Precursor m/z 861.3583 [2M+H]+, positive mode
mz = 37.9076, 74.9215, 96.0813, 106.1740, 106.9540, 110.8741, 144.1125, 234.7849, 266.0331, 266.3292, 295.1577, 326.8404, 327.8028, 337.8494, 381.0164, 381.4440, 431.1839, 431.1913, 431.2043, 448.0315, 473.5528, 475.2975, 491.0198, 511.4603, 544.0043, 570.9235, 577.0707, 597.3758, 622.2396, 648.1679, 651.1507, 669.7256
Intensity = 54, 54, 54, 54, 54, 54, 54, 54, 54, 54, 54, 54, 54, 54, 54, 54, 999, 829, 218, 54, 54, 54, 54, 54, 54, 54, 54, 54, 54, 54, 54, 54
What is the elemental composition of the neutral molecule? C22H27ClN4O3
Interpreted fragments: 96.0813 C6H10N+
Key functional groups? amide; benzene ring; pyridine; piperidine; aryl chloride
Name: 2-[3-({[3-chloro-5-(piperidine-1-carbonyl)pyridin-2-yl]amino}methyl)phenoxy]-N,N-dimethylacetamide
Tentative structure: CN(C)C(=O)COc1cccc(CNc2ncc(C(=O)N3CCCCC3)cc2Cl)c1
Instrument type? Bruker timsTOF Pro 2
Which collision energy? 20 eV
CCS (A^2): 272.0
